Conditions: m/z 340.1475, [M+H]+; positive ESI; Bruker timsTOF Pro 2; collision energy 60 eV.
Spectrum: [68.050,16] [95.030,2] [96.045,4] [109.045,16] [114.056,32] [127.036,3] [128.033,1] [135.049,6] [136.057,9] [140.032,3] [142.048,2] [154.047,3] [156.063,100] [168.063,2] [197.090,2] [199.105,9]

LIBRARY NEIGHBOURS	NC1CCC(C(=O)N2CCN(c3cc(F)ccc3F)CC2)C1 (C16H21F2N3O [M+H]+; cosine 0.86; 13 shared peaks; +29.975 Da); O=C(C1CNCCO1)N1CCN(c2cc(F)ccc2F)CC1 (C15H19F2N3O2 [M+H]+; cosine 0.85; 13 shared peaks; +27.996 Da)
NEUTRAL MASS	339.1394
FORMULA	C16H19F2N3O3
SMILES	c1(F)ccc(F)c(N2CCN(C(=O)C3CCC(C(=O)O)N3)CC2)c1
